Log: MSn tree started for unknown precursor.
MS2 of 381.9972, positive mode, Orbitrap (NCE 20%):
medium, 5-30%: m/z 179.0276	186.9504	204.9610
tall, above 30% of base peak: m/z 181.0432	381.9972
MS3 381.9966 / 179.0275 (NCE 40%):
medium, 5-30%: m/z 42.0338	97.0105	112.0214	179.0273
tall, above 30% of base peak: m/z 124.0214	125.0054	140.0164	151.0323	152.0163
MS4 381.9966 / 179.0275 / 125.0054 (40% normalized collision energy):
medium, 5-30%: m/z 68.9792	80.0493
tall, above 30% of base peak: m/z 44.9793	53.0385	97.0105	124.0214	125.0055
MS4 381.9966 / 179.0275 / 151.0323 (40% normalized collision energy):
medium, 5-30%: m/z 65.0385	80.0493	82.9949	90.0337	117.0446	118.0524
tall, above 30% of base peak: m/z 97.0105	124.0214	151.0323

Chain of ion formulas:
C13H13BrN5O2S+, minus C5H6BrN3O gives C8H7N2OS+, minus C2H2N2 gives C6H5OS+
C13H13BrN5O2S+, minus C5H6BrN3O gives C8H7N2OS+, minus CO gives C7H7N2S+
State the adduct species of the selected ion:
[M+H]+
Neutral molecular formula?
C13H12BrN5O2S
Proposed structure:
n1(C)cc(Br)c(C(=O)Nn2c(C)nc3sc(C)cc3c2=O)n1
Name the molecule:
4-bromo-N-(2,6-dimethyl-4-oxothieno[2,3-d]pyrimidin-3(4H)-yl)-1-methyl-1H-pyrazole-3-carboxamide
